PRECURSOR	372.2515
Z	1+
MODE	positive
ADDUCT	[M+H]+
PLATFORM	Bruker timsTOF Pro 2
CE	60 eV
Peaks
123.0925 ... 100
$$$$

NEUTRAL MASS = 371.2434
FRAGMENTS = 123.0925 C7H11N2+
FORMULA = C19H29N7O
SMILES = CNC(=O)c1nc(C)c(C)c(N2CCC(NCc3c(C)nn(C)c3C)C2)n1
